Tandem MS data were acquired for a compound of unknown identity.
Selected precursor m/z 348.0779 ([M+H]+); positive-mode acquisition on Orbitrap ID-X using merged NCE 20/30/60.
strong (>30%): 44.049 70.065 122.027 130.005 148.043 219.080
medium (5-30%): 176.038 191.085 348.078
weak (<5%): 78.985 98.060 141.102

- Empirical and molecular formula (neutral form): C13H18ClN3O4S
- Output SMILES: CN(CC(=O)N1CCC(Oc2ccncc2Cl)C1)S(C)(=O)=O
